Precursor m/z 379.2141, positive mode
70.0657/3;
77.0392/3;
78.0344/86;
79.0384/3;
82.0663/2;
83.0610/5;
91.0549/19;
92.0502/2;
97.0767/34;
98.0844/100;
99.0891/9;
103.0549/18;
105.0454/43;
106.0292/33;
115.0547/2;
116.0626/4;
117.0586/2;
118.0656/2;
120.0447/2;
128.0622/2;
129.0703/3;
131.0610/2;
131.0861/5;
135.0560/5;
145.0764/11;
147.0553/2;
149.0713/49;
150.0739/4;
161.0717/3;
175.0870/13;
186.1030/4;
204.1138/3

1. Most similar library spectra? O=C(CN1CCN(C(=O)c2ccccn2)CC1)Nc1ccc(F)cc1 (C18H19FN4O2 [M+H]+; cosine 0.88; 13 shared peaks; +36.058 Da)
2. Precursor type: [M+H]+
3. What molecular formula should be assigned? C22H26N4O2
4. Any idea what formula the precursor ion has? C22H27N4O2+
5. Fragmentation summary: 149.0713 C8H9N2O+, 106.0292 C6H4NO+, 105.0454 C6H5N2+, 103.0549 C8H7+, 98.0844 C5H10N2+, 97.0767 C5H9N2+, 91.0549 C7H7+, 78.0344 C5H4N+
6. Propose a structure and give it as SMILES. C1(CNC(=O)CN2CCN(C(=O)c3ccccn3)CC2)(c2ccccc2)CC1
7. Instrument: Bruker timsTOF Pro 2
8. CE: 60 eV
9. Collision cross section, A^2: 194.8
